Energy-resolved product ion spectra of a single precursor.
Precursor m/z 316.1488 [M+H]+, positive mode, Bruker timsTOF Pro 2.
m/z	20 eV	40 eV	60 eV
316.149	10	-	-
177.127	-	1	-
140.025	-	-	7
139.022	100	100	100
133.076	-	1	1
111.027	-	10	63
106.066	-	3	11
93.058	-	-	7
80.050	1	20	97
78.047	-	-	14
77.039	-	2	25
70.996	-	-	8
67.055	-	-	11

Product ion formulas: 139.022 C7H7OS+, 111.027 C6H7S+, 106.066 C7H8N+, 80.050 C5H6N+, 77.039 C6H5+, 67.055 C5H7+
From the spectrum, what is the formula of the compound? C17H21N3OS
Assigned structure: Cc1cc(C(=O)N2CCN(Cc3ccncc3)CC2)c(C)s1
